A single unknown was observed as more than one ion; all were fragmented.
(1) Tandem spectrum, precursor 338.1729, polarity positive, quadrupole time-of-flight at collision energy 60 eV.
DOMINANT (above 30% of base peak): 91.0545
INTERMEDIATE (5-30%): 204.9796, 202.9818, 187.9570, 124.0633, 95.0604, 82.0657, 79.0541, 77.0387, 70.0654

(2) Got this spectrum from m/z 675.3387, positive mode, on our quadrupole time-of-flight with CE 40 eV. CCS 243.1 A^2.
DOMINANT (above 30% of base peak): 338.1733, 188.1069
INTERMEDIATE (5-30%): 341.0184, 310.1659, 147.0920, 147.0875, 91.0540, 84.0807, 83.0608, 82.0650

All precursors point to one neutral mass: 337.1656 from 338.1729 as [M+H]+, 337.1657 from 675.3387 as [2M+H]+.
Chemical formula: C17H19N7O. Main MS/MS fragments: from the [2M+H]+ precursor, 338.1733 C17H20N7O+, 188.1069 C12H14NO+, 91.0540 C7H7+, 84.0807 C5H10N+, 82.0650 C5H8N+. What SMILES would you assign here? O=C(Cc1ccccc1)N1CCC(CNc2ccc3nnnn3n2)C1.
